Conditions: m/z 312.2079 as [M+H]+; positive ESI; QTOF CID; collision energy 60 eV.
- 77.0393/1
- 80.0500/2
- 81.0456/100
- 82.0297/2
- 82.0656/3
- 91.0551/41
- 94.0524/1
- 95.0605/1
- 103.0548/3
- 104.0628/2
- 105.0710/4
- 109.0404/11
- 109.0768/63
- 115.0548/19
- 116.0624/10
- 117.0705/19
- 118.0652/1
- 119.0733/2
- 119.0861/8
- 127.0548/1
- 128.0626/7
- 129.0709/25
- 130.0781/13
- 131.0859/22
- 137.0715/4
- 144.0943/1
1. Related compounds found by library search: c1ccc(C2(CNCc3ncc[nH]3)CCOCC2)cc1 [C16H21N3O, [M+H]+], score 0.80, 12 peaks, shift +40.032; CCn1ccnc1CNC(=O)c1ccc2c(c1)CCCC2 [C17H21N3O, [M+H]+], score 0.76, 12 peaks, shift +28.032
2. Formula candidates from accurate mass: C11H27ClFN7 (+1.8 ppm), C17H30NO2P (-2.5 ppm), C19H25N3O (+2.8 ppm), C13H27F2N3O3 (-4.6 ppm), C12H22FN9 (+7.7 ppm); 15 CHNOPSFCl formulas within 10 ppm
3. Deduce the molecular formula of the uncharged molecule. C19H25N3O
4. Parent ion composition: C19H26N3O+
5. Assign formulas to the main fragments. 109.0768 C6H9N2+; 91.0551 C7H7+; 81.0456 C4H5N2+
6. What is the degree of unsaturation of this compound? 9
7. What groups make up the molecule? amide; benzene ring; pyrrolidine; pyrazole
8. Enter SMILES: CCc1ccc(C2CCN(C(=O)Cc3cnn(CC)c3)C2)cc1
